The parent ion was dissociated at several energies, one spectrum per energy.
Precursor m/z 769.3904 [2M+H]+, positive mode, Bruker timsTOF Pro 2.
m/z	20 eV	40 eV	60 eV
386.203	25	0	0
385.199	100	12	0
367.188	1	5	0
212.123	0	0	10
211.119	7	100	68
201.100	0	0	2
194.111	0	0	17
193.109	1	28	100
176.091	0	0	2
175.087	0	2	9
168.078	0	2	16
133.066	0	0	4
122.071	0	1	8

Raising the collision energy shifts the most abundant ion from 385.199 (C19H25N6O3+) to 193.109 (C9H13N4O+).
Top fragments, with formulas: 385.199 C19H25N6O3+; 211.119 C9H15N4O2+; 193.109 C9H13N4O+; 168.078 C7H10N3O2+. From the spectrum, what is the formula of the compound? C19H24N6O3. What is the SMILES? Cc1ccc(-c2nnc(C(C)Nc3cnn(CC(=O)NCCO)c3)o2)cc1C.
